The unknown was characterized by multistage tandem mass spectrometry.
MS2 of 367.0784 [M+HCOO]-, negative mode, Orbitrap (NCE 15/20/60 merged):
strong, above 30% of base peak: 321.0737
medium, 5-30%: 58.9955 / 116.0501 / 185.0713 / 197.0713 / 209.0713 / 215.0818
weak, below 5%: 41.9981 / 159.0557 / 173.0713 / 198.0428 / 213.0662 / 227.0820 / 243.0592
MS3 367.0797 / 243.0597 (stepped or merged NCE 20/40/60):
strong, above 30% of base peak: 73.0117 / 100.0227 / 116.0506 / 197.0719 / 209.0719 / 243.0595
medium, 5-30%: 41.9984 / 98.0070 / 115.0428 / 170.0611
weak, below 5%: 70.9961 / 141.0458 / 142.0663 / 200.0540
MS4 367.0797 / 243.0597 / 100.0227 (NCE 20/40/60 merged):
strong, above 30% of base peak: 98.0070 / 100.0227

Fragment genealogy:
C16H19N2O4S2-, minus C3H8O3S gives C13H11N2OS-, minus C9H5NO gives C4H6NS-
Predicted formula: C15H18N2O2S2. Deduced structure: O=C(NCC1(O)CSCCSC1)c1cc2ccccc2[nH]1. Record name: N-[(6-hydroxy-1,4-dithiepan-6-yl)methyl]-1H-indole-2-carboxamide.
